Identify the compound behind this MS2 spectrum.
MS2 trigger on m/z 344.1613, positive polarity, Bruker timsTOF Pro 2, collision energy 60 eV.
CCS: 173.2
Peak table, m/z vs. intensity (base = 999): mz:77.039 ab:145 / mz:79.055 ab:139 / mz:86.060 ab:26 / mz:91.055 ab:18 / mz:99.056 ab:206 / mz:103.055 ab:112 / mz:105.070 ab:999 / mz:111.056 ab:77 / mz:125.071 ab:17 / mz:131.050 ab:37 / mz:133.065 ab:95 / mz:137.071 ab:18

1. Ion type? [M+H]+
2. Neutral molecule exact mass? 343.1532
3. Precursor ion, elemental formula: C18H22N3O4+
4. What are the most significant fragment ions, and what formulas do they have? 133.065 C9H9O+; 131.050 C9H7O+; 111.056 C5H7N2O+; 105.070 C8H9+; 103.055 C8H7+; 99.056 C4H7N2O+; 79.055 C6H7+; 77.039 C6H5+
5. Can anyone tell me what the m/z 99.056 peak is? C4H7N2O+
6. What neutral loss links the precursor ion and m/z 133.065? C9H13N3O3
7. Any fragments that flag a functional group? 77.039 = phenyl
8. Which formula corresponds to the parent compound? C18H21N3O4
9. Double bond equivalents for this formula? 10
10. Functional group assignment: amide; benzene ring; pyrazole
11. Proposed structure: Cn1cc(OC2COCC2NC(=O)Cc2ccc3c(c2)COC3)cn1
